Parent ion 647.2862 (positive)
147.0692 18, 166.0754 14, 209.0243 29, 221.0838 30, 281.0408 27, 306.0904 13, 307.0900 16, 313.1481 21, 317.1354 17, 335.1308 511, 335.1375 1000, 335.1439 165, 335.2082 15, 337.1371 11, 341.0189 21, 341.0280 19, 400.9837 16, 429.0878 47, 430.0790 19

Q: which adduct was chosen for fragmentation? [2M+Na]+
Give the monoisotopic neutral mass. 312.1474
Deduce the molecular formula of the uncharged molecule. C18H20N2O3
Write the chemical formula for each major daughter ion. 335.1375 C18H20N2NaO3+
Any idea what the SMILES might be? CCOc1ccc2c(c1)CN(C(=O)c1c[nH]c(C)cc1=O)CC2
Which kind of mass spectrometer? Bruker timsTOF Pro 2
CE: stepped 20/40/60 eV
Collision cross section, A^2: 254.7
